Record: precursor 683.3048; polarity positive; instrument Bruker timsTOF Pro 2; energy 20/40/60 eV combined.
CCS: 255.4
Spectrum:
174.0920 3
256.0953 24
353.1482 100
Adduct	[2M+Na]+
Formula	C18H22N2O4
Smiles	CC(=O)N1CCc2ccccc2C1CC(=O)N(CC(=O)O)C1CC1
